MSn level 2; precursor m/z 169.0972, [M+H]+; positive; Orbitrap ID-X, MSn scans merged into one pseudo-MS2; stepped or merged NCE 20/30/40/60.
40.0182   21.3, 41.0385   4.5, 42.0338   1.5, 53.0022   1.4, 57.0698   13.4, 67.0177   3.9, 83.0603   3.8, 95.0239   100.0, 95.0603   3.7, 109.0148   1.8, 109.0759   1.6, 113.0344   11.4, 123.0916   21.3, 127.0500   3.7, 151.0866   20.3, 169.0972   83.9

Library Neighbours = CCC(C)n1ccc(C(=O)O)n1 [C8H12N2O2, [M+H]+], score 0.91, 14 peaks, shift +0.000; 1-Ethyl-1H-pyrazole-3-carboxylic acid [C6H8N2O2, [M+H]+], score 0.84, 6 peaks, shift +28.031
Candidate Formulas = C8H12N2O2 (+0.3 ppm)
Formula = C8H12N2O2
Precursor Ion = C8H13N2O2+
Fragments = 151.0866 C8H11N2O+, 123.0916 C7H11N2+, 113.0344 C4H5N2O2+, 95.0239 C4H3N2O+, 57.0698 C4H9+
Neutral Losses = H2O (water) to 151.0866; CH2O2 (formic acid (or H2O + CO)) to 123.0916; C4H8 (butene) to 113.0344
Diagnostic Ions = 57.0698 = butyl cation
Smiles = CC(C)Cn1ccc(C(=O)O)n1
Name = 1-ISOBUTYL-1H-PYRAZOLE-3-CARBOXYLIC ACID
